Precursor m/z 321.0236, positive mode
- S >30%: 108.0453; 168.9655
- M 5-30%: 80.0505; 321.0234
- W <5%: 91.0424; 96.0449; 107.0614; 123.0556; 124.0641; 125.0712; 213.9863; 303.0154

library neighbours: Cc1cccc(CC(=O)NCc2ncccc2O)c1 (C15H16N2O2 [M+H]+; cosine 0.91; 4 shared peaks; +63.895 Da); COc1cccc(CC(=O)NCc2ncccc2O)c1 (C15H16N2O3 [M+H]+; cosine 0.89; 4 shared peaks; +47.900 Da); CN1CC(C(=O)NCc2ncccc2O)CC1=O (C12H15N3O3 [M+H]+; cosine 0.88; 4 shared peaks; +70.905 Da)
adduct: [M+H]+
neutral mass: 320.0160
formula: C14H13BrN2O2
fragments: 168.9655 C7H6Br+, 108.0453 C6H6NO+, 80.0505 C5H6N+
smiles: c1nc(O)ccc1CNC(=O)Cc1ccc(Br)cc1
name: 2-(4-bromophenyl)-N-[(6-hydroxypyridin-3-yl)methyl]acetamide
instrument: Bruker timsTOF Pro 2
collision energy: 40 eV
ccs: 164.7
